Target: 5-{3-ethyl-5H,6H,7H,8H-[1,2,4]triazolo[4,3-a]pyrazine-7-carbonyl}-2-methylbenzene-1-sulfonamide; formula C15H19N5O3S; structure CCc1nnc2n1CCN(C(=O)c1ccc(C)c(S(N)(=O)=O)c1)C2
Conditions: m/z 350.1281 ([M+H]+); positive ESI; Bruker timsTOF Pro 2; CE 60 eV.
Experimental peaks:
m/e | 180.9960 | 153.0009 | 151.9931 | 151.0987 | 134.9908 | 125.0062 | 124.0876 | 123.9986 | 117.0342 | 105.0346 | 97.0117 | 89.0397
Intensity | 26 | 40 | 100 | 44 | 61 | 21 | 17 | 23 | 41 | 33 | 16 | 57
ann | C8H5O3S+ | C7H5O2S+ | - | C7H11N4+ | C7H3OS+ | C6H5OS+ | C6H10N3+ | - | C8H5O+ | C7H5O+ | - | C7H5+
CCS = 183.1
